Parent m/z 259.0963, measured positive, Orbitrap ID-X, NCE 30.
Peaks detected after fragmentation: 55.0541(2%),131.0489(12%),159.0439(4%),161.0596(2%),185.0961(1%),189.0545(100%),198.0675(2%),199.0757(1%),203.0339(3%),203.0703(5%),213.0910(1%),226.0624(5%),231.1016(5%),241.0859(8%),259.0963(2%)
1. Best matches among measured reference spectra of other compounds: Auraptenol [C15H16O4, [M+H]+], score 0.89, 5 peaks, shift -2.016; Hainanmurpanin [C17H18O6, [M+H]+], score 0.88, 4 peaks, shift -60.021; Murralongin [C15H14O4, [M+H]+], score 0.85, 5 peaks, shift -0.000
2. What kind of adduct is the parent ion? [M+H]+
3. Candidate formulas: C13H16F2OS (+0.1 ppm), C15H14O4 (-0.7 ppm), C7H16ClFN4O3 (-1.8 ppm), C10H15ClN4O2 (+2.6 ppm), C10H17F3O2S (-4.3 ppm); 13 CHNOPSFCl formulas within 5 ppm
4. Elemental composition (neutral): C15H14O4
5. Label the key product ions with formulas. 241.0859 C15H13O3+, 231.1016 C14H15O3+, 226.0624 C14H10O3+, 203.0703 C12H11O3+, 189.0545 C11H9O3+, 159.0439 C10H7O2+, 131.0489 C9H7O+
6. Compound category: Phenylpropanoids and polyketides > Coumarins and derivatives
7. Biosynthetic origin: Shikimates and Phenylpropanoids > Coumarins > Simple coumarins
8. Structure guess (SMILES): C=C(C)C(=O)Cc1c(OC)ccc2ccc(=O)oc12
9. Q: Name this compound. Murrayone
10. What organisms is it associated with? Murraya gleniei, Murraya paniculata, Murraya exotica
